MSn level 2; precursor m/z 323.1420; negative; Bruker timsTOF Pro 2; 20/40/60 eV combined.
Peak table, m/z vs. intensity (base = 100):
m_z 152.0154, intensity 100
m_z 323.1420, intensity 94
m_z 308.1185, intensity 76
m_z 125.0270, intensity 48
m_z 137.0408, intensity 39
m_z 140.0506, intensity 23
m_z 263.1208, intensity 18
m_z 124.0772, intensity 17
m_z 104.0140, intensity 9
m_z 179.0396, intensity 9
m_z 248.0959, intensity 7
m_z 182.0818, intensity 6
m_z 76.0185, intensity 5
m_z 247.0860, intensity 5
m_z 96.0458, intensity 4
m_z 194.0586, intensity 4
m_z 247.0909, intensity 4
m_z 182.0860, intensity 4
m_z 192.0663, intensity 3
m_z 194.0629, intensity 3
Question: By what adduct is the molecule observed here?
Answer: [M-H]-
Question: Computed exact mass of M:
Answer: 324.1485
Question: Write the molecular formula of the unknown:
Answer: C16H21FN2O4
Question: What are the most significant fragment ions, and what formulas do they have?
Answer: 308.1185 C15H17FN2O4-, 263.1208 C14H16FN2O2-, 152.0154 C7H3FNO2-, 137.0408 C8H6FO-, 124.0772 C7H10NO-
Question: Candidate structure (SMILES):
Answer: COC(=O)C1CCCN1CCC(=O)Nc1ccc(OC)c(F)c1
Question: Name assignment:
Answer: methyl 1-{2-[(3-fluoro-4-methoxyphenyl)carbamoyl]ethyl}pyrrolidine-2-carboxylate
